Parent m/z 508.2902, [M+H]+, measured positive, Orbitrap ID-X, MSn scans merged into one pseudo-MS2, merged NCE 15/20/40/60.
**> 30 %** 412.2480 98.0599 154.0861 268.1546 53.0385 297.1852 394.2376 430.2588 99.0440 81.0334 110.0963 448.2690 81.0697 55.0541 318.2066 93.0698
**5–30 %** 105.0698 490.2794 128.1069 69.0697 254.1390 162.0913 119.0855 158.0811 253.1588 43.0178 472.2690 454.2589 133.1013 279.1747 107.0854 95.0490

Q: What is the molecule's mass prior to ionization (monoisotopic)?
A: 507.2832
Q: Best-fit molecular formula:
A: C27H41NO8
Q: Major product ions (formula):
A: 412.2480 C25H34NO4+; 268.1546 C14H22NO4+; 154.0861 C8H12NO2+; 98.0599 C5H8NO+; 53.0385 C4H5+
Q: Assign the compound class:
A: Lipids and lipid-like molecules > Fatty Acyls
Q: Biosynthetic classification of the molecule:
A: Fatty acids / Fatty amides / N-acyl amines
Q: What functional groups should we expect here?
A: ester, amide, alcohol, epoxide
Q: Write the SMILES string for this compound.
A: CC(=O)OC(C)C=CC(=O)NC1CC(C)C(CC=C(C)C=CC2OC(C)(O)CC3(CO3)C2O)OC1C
Q: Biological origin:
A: Burkholderia thailandensis
